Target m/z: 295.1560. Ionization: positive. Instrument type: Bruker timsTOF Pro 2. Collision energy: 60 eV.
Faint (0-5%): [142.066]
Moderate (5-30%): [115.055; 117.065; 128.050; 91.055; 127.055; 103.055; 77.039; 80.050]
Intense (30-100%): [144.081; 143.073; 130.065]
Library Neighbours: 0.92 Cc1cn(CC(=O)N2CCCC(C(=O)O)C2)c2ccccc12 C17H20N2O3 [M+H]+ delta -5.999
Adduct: [M+H]+
Formula: C17H18N4O
Precursor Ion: C17H19N4O+
Fragments: 144.081 C10H10N+; 143.073 C10H9N+; 130.065 C9H8N+
Groups: amide, benzene ring, indole, pyrazole
Smiles: Cc1cc2ccccc2n1CC(=O)N1CCc2[nH]ncc2C1
Name: 2-(2-methyl-1H-indol-1-yl)-1-{1H,4H,5H,6H,7H-pyrazolo[4,3-c]pyridin-5-yl}ethan-1-one
